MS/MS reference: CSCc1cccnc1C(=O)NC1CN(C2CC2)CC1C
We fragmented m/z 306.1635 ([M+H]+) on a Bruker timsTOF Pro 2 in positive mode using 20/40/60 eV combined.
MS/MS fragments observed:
m/z: 92.050; i: 26 / m/z: 108.081; i: 5 / m/z: 124.113; i: 44 / m/z: 138.038; i: 14 / m/z: 166.033; i: 15 / m/z: 167.119; i: 7 / m/z: 306.164; i: 100
Ion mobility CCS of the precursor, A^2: 169.9
